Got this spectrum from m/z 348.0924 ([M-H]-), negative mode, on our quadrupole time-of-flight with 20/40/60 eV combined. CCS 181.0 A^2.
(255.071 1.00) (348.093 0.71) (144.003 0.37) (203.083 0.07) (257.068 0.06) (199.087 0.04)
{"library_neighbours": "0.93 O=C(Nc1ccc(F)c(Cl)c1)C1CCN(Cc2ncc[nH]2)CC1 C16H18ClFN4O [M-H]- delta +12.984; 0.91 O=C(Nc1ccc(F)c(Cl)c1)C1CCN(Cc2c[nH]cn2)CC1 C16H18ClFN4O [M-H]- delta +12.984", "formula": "C17H17ClFN3O2", "smiles": "O=C(Nc1ccc(F)c(Cl)c1)C1CCN(C(=O)c2ccc[nH]2)CC1"}
